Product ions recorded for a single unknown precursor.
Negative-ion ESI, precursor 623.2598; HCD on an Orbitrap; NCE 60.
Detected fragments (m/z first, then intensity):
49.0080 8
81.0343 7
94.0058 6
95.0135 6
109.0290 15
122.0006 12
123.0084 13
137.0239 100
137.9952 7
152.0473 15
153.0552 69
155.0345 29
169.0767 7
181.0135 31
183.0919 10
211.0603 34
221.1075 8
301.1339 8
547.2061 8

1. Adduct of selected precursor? [M+HCOO]-
2. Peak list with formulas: 547.2061 C30H31N2O8-; 211.0603 C10H11O5-; 183.0919 C12H11N2-; 155.0345 C7H7O4-; 153.0552 C8H9O3-; 152.0473 C8H8O3-; 137.0239 C7H5O3-; 109.0290 C6H5O2-
3. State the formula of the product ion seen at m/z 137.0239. C7H5O3-
4. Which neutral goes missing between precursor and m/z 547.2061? C3H8O2
5. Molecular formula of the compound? C32H38N2O8
6. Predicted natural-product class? Alkaloids; Tryptophan alkaloids; Yohimbine-like alkaloids
7. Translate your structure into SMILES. COC(=O)C1C2CC3c4[nH]c5ccccc5c4CCN3CC2CC(OC(=O)c2cc(OC)c(OC)c(OC)c2)C1OC
8. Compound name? Deserpidine
9. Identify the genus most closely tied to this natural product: Rauvolfia
